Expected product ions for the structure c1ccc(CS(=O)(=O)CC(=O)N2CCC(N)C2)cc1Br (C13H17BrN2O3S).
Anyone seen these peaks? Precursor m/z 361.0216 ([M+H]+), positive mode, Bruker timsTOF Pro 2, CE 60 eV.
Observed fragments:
168.9655 100 C7H6Br+
90.0470 32 C7H6+
89.0392 20 C7H5+
